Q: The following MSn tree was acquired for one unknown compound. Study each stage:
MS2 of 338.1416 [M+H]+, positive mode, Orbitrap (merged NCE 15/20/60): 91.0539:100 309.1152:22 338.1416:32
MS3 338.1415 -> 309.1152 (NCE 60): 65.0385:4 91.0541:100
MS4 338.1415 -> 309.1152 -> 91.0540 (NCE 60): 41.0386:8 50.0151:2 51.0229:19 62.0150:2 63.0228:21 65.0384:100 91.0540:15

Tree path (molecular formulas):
C20H21ClN3+ -(CH3N)-> C19H18ClN2+ -(C12H11ClN2)-> C7H7+
Question: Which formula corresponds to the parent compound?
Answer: C20H20ClN3
Question: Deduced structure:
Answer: Clc1ccc(-c2nn(Cc3ccccc3)c3c2CCNCC3)cc1
